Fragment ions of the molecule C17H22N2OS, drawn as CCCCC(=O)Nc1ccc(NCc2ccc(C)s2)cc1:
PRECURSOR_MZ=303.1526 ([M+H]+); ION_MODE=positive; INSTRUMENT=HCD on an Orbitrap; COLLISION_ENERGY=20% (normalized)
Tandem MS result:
111.026 (100, C6H7S+), 121.076 (4, C7H9N2+), 193.133 (20, C11H17N2O+), 205.133 (51, C12H17N2O+), 219.095 (3, C12H15N2S+), 303.152 (10, C17H23N2OS+)
